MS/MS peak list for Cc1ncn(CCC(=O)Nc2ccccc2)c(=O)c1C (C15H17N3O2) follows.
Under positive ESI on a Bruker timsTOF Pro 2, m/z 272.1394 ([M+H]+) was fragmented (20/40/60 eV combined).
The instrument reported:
Strong [>30%]: 77.0393 / 92.0502 / 120.0450 / 125.0716 / 148.0764 / 179.0820 / 272.1400
Medium [5-30%]: 94.0657 / 98.0606 / 120.0813
Weak [<5%]: 103.0547 / 106.0655
CCS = 166.1
